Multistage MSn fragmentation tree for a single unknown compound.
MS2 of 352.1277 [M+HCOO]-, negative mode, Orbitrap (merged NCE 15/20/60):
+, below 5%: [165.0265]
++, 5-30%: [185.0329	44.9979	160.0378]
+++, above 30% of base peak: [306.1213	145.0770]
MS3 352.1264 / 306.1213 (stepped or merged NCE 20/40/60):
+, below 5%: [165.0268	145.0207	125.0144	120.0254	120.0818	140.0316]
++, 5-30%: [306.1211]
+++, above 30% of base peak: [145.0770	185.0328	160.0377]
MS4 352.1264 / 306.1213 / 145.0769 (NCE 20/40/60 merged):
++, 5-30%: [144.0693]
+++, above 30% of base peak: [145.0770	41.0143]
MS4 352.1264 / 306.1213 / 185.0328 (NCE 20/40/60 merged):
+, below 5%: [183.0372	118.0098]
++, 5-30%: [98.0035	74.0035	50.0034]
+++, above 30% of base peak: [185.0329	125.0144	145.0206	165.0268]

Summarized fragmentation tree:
C17H17F3N3O2-, minus CH2O2 gives C16H15F3N3-, minus C7H6F3N gives C9H9N2-
C17H17F3N3O2-, minus CH2O2 gives C16H15F3N3-, minus C8H11N gives C8H4F3N2-
- Formula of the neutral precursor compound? C16H16F3N3
- Proposed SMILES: N(=C(N)Nc1cc(C)cc(C)c1)c1ccccc1C(F)(F)F
- Chemical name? 1A-116
